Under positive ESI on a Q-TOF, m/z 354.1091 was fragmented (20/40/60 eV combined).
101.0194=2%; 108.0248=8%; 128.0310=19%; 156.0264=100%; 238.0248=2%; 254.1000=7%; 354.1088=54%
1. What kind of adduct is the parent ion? [M+H]+
2. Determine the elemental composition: C16H17F2N3O2S
3. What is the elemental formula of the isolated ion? C16H18F2N3O2S+
4. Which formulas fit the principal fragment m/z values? 156.0264 C7H4F2NO+; 128.0310 C6H4F2N+; 108.0248 C6H3FN+
5. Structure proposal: C(=O)(Nc1nccs1)c1cc(F)c(NC(=O)CC(C)(C)C)c(F)c1
